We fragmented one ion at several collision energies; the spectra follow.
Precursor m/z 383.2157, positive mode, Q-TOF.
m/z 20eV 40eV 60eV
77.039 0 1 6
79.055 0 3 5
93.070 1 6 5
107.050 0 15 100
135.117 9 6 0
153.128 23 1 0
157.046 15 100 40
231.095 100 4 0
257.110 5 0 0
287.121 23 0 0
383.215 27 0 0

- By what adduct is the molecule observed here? [M+H]+
- Assign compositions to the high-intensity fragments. 287.121 C13H17F2N2O3+, 231.095 C10H13F2N2O2+, 157.046 C8H7F2O+, 153.128 C10H17O+
- Neutral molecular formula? C20H28F2N2O3
- Give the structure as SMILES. CN(Cc1ccc(OC(F)F)cc1)C(=O)NC1CCOC2(CCCCC2)C1
- Best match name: 3-{[4-(difluoromethoxy)phenyl]methyl}-3-methyl-1-{1-oxaspiro[5.5]undecan-4-yl}urea
